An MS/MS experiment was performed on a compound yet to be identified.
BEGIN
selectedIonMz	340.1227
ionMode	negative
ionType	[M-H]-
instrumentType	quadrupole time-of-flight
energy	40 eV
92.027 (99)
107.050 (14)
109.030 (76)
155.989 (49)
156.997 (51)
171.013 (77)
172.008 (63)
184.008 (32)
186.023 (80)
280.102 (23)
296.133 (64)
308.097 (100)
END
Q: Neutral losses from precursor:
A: CH4O (methanol) to 308.097
Q: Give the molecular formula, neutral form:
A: C16H23NO5S
Q: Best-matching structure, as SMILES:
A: COc1cccc(S(=O)(=O)N2CCCCC2CCCC(=O)O)c1
